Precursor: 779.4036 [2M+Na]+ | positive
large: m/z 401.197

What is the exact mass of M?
378.2067
Give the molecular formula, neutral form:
C19H27FN4O3
Which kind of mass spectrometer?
Bruker timsTOF Pro 2
CE:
20 eV
Collision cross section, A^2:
277.5
